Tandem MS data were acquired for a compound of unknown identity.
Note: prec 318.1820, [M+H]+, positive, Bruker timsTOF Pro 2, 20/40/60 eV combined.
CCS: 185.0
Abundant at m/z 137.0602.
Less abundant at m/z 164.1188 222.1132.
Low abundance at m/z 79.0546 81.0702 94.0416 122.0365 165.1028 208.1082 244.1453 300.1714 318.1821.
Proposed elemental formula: C17H23N3O3
Any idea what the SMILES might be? CCc1cc(C)c(C(=O)NC2CCOC2c2cnn(CC)c2)o1
